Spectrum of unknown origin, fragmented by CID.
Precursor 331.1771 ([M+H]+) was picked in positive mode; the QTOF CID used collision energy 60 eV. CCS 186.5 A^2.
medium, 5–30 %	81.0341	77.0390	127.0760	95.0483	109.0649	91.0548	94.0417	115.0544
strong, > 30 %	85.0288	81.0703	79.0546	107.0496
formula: C17H22N4O3
smiles: O=C(CCC1CCCO1)NCc1nc(COc2ccccc2)n[nH]1
